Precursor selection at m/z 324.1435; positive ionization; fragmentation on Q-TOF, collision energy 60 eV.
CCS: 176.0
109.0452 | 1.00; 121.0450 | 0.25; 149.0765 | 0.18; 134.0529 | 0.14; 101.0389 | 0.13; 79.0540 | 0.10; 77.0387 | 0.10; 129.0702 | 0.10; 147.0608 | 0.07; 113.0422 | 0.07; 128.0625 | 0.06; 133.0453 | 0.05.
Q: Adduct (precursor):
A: [M+H]+
Q: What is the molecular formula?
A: C17H22FNO2S
Q: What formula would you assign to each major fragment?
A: 149.0765 C10H10F+, 134.0529 C9H7F+, 129.0702 C10H9+, 121.0450 C8H6F+, 109.0452 C7H6F+, 101.0389 C8H5+, 79.0540 C6H7+, 77.0387 C6H5+
Q: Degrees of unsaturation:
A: 7
Q: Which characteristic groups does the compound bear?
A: amide, alcohol, thioether, benzene ring, aryl fluoride
Q: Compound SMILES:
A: O=C(NCC1(O)CCSCC1)C1(c2cccc(F)c2)CCC1
